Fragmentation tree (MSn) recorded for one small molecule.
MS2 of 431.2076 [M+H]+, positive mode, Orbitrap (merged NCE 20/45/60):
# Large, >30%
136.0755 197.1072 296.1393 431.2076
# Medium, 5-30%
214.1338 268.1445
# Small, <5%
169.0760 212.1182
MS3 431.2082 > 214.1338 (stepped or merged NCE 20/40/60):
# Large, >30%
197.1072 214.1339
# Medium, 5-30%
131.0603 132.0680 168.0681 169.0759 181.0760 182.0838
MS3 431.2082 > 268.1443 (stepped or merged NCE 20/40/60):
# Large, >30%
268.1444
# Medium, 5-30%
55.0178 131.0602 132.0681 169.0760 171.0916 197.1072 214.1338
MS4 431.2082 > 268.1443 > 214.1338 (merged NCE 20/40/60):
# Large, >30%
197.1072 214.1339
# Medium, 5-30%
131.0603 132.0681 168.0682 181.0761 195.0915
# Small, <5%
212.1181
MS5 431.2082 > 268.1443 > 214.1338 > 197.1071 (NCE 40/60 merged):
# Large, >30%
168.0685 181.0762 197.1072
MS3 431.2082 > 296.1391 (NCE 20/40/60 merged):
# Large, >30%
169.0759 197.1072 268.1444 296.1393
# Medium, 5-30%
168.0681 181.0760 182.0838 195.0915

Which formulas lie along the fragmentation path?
C25H27N4O3+ -(C12H11NO3)-> C13H16N3+
C25H27N4O3+ -(C9H9NO2)-> C16H18N3O+ -(C3H2O)-> C13H16N3+ -(H3N)-> C13H13N2+
C25H27N4O3+ -(C8H9NO)-> C17H18N3O2+
FORMULA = C25H26N4O3
SMILES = COc1cccc(N2CC(C(=O)N3CCC(c4ccc5cccnc5n4)CC3)CC2=O)c1
